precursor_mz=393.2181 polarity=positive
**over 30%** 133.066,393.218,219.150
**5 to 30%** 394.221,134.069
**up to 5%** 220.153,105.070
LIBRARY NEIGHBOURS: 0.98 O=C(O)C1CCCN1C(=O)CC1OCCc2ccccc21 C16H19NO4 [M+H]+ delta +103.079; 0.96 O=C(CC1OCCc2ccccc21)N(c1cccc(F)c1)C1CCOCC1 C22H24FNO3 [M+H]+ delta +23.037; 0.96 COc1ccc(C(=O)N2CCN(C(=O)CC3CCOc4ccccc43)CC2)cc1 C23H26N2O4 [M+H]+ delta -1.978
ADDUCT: [M+H]+
NEUTRAL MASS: 392.2100
FORMULA: C24H28N2O3
SMILES: CCc1ccc(C(=O)N2CCN(C(=O)CC3CCOc4ccccc43)CC2)cc1
INSTRUMENT: Bruker timsTOF Pro 2
COLLISION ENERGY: 20 eV
CCS: 196.8
